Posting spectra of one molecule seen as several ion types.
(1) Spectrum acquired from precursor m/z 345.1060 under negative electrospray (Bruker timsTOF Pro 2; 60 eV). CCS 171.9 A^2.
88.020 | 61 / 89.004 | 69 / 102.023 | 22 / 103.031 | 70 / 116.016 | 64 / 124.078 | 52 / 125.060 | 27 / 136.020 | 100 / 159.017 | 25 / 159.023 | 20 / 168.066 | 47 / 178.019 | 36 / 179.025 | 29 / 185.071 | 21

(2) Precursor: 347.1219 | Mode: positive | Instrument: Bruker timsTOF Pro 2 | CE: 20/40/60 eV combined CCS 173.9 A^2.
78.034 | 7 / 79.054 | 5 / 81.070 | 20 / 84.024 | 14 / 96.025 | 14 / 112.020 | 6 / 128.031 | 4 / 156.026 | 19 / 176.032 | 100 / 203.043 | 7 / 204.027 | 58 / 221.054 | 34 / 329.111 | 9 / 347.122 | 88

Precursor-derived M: 346.1133 from 345.1060 as [M-H]-, 346.1146 from 347.1219 as [M+H]+.
{"formula": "C15H17F3N2O4", "fragments": "from the [M+H]+ precursor, 221.054 C8H8F3N2O2+, 204.027 C8H5F3NO2+, 176.032 C7H5F3NO+, 156.026 C7H4F2NO+, 81.070 C6H9+", "smiles": "O=C(NC1CCC(C(=O)O)CC1)c1ncccc1OCC(F)(F)F"}
